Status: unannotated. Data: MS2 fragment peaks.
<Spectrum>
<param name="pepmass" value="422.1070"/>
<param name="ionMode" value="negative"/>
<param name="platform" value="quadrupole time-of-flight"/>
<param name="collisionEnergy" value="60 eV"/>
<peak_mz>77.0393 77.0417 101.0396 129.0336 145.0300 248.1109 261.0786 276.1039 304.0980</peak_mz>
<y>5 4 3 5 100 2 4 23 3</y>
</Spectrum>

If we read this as [M-H]-, the neutral should be 422.1070 + 1.0073 = 423.1143 Da.
Candidates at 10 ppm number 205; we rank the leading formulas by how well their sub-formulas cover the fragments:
C21H15F2N5O3 0.0 ppm, 100%
C19H17F4N5S +0.5 ppm, 100%
C23H21NO5S +0.5 ppm, 100%
Peak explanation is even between C23H21NO5S and C21H15F2N5O3. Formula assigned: C23H21NO5S (+0.5 ppm, RDBE 14).
Key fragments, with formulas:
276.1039 C18H14NO2-, loss of C5H6O3S
145.0300 C9H5O2-, loss of C14H15NO3S
129.0336 C9H5O-, loss of C14H15NO4S
101.0396 C8H5-, loss of C15H15NO5S
77.0417 C3H9S-, loss of C20H11NO5
77.0393 C6H5-, loss of C17H15NO5S
Verdict: CCc1ccc(C2c3c(oc4ccccc4c3=O)C(=O)N2C2CCS(=O)(=O)C2)cc1 (formula C23H21NO5S).
